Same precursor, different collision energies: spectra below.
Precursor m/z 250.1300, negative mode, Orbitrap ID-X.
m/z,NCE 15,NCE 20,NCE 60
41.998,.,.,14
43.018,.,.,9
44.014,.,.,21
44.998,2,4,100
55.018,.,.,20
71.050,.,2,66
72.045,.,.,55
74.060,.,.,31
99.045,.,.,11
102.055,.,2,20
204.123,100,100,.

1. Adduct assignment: [M+HCOO]-
2. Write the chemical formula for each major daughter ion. 204.123 C9H18NO4-; 99.045 C5H7O2-; 74.060 C3H8NO-; 72.045 C3H6NO-; 71.050 C4H7O-; 55.018 C3H3O-; 44.014 CH2NO-; 41.998 CNO-
3. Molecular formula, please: C9H19NO4
4. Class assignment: Fatty amides
5. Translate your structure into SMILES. OCCCNC(=O)C(O)C(C)(C)CO
